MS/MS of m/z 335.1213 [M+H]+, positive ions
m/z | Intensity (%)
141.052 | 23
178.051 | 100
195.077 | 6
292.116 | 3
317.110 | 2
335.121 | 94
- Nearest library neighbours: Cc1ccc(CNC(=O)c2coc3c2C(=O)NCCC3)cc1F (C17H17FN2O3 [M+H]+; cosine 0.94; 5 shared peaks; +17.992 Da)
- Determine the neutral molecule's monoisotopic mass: 334.1129
- Which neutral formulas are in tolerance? C10H22ClF2N4O2P (+1.0 ppm), C17H16F2N2O3 (+3.4 ppm), C9H20F2N4O5S (+5.3 ppm), C11H25Cl2FN4S (-6.2 ppm), C16H18N2O6 (-7.4 ppm); 76 CHNOPSFCl formulas within 10 ppm
- What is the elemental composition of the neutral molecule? C17H16F2N2O3
- Assigned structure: Cc1cc(F)c(CNC(=O)c2coc3c2C(=O)NCCC3)c(F)c1
- Record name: N-[(2,6-difluoro-4-methylphenyl)methyl]-4-oxo-4H,5H,6H,7H,8H-furo[3,2-c]azepine-3-carboxamide
- MS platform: Bruker timsTOF Pro 2
- Energy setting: 20 eV
- CCS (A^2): 176.6
